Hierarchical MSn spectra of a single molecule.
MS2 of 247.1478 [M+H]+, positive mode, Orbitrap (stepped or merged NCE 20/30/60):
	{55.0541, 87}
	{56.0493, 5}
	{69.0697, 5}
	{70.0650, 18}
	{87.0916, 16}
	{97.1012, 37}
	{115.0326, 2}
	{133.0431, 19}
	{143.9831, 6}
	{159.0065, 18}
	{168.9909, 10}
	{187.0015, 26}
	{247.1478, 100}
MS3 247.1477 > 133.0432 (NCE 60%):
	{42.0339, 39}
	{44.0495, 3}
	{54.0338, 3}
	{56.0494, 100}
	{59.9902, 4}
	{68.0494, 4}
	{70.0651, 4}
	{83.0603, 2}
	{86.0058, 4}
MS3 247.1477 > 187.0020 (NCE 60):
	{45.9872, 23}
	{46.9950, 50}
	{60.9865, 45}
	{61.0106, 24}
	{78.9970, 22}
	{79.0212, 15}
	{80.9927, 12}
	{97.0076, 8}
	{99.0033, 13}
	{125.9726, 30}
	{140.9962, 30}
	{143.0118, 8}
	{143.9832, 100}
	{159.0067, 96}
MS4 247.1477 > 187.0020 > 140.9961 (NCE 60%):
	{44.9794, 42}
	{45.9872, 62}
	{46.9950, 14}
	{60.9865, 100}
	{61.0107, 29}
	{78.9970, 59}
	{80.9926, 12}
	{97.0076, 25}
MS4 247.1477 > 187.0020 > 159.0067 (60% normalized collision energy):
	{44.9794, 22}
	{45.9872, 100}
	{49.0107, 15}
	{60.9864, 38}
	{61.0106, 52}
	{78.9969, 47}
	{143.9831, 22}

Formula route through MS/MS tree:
C11H23N2O2S+ -(C7H14O)-> C4H9N2OS+
1. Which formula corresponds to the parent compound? C11H22N2O2S
2. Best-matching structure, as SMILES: NC1CCN(S(=O)(=O)CC2CCCCC2)C1
